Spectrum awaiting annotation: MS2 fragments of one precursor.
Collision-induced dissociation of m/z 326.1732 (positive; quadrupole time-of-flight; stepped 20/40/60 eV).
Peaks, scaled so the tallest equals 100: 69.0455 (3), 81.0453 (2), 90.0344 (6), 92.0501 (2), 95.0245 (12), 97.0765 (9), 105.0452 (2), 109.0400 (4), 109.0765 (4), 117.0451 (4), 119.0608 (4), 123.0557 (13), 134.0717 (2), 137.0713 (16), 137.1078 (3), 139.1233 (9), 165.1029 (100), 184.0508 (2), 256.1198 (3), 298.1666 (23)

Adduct [M+H]+ -> M = 326.1732 - 1.0073 = 325.1659 Da
33 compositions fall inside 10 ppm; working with C16H19N7O (+2.5 ppm; RDBE 11).
Key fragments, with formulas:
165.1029 C9H13N2O+, loss of C7H7N5
139.1233 C8H15N2+, loss of C8H5N5O
137.0713 C7H9N2O+, loss of C9H11N5
123.0557 C6H7N2O+, loss of C10H13N5
117.0451 C7H5N2+, loss of C9H15N5O
97.0765 C5H9N2+, loss of C11H11N5O
90.0344 C6H4N+, loss of C10H16N6O
Fragment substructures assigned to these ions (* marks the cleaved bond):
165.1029 *C(=O)c1cn(CC)nc1C(C)C
139.1233 *c1cn(CC)nc1C(C)C
137.0713 *C(=O)c1cn(*)nc1C(C)C
123.0557 *C(=O)c1cn(CC)nc1*
The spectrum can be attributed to 1-ethyl-3-(propan-2-yl)-N-[3-(1H-1,2,3,4-tetrazol-1-yl)phenyl]-1H-pyrazole-4-carboxamide, C16H19N7O, CCn1cc(C(=O)Nc2cccc(-n3cnnn3)c2)c(C(C)C)n1.
